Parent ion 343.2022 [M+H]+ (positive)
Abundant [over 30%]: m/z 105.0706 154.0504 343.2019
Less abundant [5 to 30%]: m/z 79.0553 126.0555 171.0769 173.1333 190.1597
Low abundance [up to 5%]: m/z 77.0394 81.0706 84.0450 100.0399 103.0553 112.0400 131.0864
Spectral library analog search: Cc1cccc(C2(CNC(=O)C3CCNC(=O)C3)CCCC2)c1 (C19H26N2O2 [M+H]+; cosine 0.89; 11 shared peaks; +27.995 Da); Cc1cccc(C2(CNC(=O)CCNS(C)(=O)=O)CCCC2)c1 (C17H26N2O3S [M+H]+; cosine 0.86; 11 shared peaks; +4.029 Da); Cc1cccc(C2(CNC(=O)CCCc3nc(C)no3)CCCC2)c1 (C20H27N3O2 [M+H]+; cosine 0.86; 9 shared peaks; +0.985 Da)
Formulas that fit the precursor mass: C20H26N2O3 (+1.7 ppm), C18H31O4P (-3.1 ppm), C14H28F2N2O5 (-5.0 ppm), C16H32ClFO4 (-7.0 ppm); 38 CHNOPSFCl formulas within 10 ppm
Formula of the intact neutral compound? C20H26N2O3
Which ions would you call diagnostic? 77.0394 = phenyl
Suggested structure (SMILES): C1(CNC(=O)CCN2C(=O)CCC2=O)(c2cccc(C)c2)CCCC1
Instrument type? Bruker timsTOF Pro 2
Which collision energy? stepped 20/40/60 eV
CCS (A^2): 186.6
